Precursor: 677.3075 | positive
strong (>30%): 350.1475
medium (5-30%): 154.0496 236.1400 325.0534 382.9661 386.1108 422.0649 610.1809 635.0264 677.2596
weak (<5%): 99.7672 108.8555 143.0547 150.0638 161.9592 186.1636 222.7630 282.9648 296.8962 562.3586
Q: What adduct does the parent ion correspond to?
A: [2M+Na]+
Q: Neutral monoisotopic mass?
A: 327.1583
Q: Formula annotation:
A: C18H21N3O3
Q: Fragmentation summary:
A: 350.1475 C18H21N3NaO3+
Q: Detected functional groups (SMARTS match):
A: amide, benzene ring
Q: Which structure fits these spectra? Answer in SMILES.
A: Cc1cccc(C)c1NC(=O)CN(C)C(=O)c1cc(C2CC2)on1
Q: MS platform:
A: Bruker timsTOF Pro 2
Q: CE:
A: stepped 20/40/60 eV
Q: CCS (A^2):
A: 243.9
